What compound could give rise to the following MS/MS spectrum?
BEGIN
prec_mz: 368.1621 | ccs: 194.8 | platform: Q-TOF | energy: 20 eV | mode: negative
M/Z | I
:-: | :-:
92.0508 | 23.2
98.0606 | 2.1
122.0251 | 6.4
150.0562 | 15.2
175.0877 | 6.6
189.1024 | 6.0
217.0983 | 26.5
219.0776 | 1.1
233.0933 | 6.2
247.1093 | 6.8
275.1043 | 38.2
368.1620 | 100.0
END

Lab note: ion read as [M-H]-, so M = 368.1621 + 1.0073 = 369.1694 Da.
How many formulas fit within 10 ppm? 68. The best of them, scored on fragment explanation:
C13H23N9O2S -0.4 ppm, 100%
C20H23N3O4 +1.4 ppm, 100%
C17H24FN3O5 -1.7 ppm, 100%
Parsimony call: C20H23N3O4 (+1.4 ppm, RDBE 11) beats C13H23N9O2S, which covers the fragments equally but needs more heteroatom kinds.
Assign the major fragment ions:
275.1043 C14H15N2O4-, loss of C6H7N
247.1093 C13H15N2O3-, loss of C7H7NO
217.0983 C12H13N2O2-, loss of C8H9NO2
175.0877 C10H11N2O-, loss of C10H11NO3
150.0562 C8H8NO2-, loss of C12H14N2O2
122.0251 C6H4NO2-, loss of C14H18N2O2
92.0508 C6H6N-, loss of C14H16N2O4
Taken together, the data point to C(C)N(CC(=O)Nc1ccccc1)CC(=O)Nc1ccc2c(c1)OCCO2 (C20H23N3O4).
